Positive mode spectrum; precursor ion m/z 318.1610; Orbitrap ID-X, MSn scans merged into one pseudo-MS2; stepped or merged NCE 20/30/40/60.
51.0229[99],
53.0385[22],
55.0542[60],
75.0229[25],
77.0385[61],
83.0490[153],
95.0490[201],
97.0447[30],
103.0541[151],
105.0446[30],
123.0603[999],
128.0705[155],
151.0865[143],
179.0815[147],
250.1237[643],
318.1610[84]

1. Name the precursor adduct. [M+H]+
2. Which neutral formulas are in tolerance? C17H20FN3O2 (-0.7 ppm), C8H22F2N7O2P (-1.1 ppm), C18H24NO2P (-2.3 ppm), C10H20FN9S (-2.9 ppm); 16 CHNOPSFCl formulas within 5 ppm
3. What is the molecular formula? C17H20FN3O2
4. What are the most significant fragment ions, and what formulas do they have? 250.1237 C14H17FNO2+; 179.0815 C9H11N2O2+; 151.0865 C8H11N2O+; 128.0705 C6H10NO2+; 123.0603 C8H8F+; 103.0541 C8H7+; 95.0490 C6H7O+; 83.0490 C5H7O+
5. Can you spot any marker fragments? 77.0385 = phenyl
6. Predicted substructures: amide, benzene ring, pyrazole, aryl fluoride
7. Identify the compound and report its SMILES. Fc1cc(CNC(=O)C2OCCC2Cn2cccn2)ccc1C
8. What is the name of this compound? rac-(2R,3R)-N-[(3-fluoro-4-methylphenyl)methyl]-3-[(1H-pyrazol-1-yl)methyl]oxolane-2-carboxamide
